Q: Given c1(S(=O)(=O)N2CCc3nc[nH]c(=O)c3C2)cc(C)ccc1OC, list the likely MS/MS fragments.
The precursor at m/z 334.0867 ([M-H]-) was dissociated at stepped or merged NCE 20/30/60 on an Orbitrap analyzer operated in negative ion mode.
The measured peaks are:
**short [<5%]** 41.9981 [CNO-], 93.0453 [C5H5N2-]
**medium [5-30%]** 148.0511 [C7H6N3O-]
**tall [>30%]** 121.0402 [C6H5N2O-], 185.0272 [C8H9O3S-], 334.0867 [C15H16N3O4S-]
